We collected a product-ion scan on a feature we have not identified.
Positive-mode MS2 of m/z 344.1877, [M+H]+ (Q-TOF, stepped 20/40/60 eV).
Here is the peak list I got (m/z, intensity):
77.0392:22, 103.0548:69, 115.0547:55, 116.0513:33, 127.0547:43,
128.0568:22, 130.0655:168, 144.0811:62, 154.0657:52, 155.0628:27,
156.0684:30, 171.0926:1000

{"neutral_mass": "343.1797", "precursor_ion": "C21H22N5+", "fragments": "171.0926 C11H11N2+; 154.0657 C11H8N+", "diagnostic_ions": "77.0392 = phenyl", "formula": "C21H21N5", "rdbe": "14", "groups": "secondary amine; benzene ring; pyrazole", "smiles": "Cn1cc(CNCc2cc(-c3ccccc3)[nH]n2)c(-c2ccccc2)n1", "name": "[(1-methyl-3-phenyl-1H-pyrazol-4-yl)methyl][(5-phenyl-1H-pyrazol-3-yl)methyl]amine"}
